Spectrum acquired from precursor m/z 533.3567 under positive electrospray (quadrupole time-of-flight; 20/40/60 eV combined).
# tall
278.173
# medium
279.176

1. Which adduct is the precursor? [2M+Na]+
2. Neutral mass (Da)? 255.1834
3. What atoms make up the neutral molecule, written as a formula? C14H25NO3
4. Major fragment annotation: 278.173 C14H25NNaO3+
